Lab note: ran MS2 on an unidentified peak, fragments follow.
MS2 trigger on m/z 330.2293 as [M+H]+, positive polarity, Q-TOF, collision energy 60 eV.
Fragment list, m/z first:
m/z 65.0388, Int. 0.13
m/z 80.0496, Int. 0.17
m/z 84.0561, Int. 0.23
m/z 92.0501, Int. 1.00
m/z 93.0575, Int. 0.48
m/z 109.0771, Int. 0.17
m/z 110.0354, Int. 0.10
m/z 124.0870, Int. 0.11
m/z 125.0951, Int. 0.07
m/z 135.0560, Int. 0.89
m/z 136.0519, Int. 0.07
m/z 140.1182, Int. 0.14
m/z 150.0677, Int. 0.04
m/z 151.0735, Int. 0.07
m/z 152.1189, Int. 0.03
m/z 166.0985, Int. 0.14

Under [M+H]+, neutral M equals 330.2293 - 1.0073 = 329.2220 Da.
10 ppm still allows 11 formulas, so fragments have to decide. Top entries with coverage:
C18H27N5O +1.4 ppm, 100%
C15H28FN5O2 -2.1 ppm, 75%
C16H32N3O2P -3.6 ppm, 74%
C15H31N5OS -8.8 ppm, 74%
Since C18H27N5O explains more fragment intensity than any rival, it was chosen (+1.4 ppm, RDBE 8).
Observed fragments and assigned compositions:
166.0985 C8H12N3O+, loss of C10H16N2
151.0735 C7H9N3O+, loss of C11H19N2
140.1182 C7H14N3+, loss of C11H14N2O
135.0560 C7H7N2O+, loss of C11H21N3
124.0870 C6H10N3+, loss of C12H18N2O
109.0771 C6H9N2+, loss of C12H19N3O
93.0575 C6H7N+, loss of C12H21N4O
92.0501 C6H6N+, loss of C12H22N4O
80.0496 C5H6N+, loss of C13H22N4O
Taken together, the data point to CC(C)(C)c1cc(NC(=O)NCc2cccnc2)n(C(C)(C)C)n1 (C18H27N5O).
